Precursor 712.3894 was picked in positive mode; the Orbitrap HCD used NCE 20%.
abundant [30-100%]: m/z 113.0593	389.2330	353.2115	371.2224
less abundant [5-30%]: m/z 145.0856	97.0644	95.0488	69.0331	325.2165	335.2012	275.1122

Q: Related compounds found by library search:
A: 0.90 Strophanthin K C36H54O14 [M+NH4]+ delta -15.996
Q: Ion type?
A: [M+NH4]+
Q: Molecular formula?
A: C36H54O13
Q: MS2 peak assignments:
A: 389.2330 C23H33O5+; 353.2115 C23H29O3+; 113.0593 C6H9O2+
Q: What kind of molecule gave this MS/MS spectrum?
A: Steroid lactones
Q: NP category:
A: Terpenoids; Steroids
Q: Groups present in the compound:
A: lactone; aldehyde; alcohol; methoxy; glycoside; steroid-type tetracycle
Q: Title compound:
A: Boivinide c
Q: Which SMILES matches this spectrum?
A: COC1CC(OC2CCC3(C=O)C(CCC4C3CCC3(C)C(C5=CC(=O)OC5)CCC43O)C2)OC(C)C1OC1OC(CO)C(O)C(O)C1O
Q: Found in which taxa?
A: Strophanthus boivinii
